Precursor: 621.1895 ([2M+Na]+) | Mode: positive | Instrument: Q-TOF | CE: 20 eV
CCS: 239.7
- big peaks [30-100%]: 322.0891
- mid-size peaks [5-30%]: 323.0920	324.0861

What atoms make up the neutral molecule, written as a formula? C14H18FNO3S.
